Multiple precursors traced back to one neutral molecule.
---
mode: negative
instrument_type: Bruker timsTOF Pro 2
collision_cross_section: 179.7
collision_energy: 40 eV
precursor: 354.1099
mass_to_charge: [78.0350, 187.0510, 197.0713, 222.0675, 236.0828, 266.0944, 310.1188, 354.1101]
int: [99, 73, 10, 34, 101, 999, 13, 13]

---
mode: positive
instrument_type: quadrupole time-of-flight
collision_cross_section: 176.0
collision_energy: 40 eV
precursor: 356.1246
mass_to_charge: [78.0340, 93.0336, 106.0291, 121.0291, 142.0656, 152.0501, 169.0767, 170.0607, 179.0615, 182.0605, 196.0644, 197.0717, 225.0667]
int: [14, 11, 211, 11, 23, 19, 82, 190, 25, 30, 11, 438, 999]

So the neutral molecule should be 355.1172 from 354.1099 as [M-H]-; 355.1173 from 356.1246 as [M+H]+.
Q: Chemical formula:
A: C18H17N3O5
Q: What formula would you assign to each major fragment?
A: from the [M+H]+ precursor, 225.0667 C13H9N2O2+, 197.0717 C12H9N2O+, 170.0607 C11H8NO+, 169.0767 C11H9N2+, 106.0291 C6H4NO+
Q: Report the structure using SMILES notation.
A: O=C(Nc1cccc(C(=O)N2CCOC(C(=O)O)C2)c1)c1cccnc1
